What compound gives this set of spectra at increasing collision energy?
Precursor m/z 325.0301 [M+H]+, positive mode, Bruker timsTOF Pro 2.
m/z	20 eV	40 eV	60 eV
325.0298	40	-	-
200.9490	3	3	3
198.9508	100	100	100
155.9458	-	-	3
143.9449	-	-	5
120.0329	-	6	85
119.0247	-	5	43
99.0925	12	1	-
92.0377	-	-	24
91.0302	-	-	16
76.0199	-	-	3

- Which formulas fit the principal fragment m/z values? 198.9508 C6H4BrN2O+, 120.0329 C6H4N2O+, 119.0247 C6H3N2O+, 99.0925 C5H11N2+, 92.0377 C5H4N2+, 91.0302 C5H3N2+
- Which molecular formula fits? C12H13BrN4O2
- Elucidated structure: CC(CC#N)N(C)C(=O)C(=O)Nc1cncc(Br)c1
- What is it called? N'-(5-bromopyridin-3-yl)-N-(1-cyanopropan-2-yl)-N-methylethanediamide
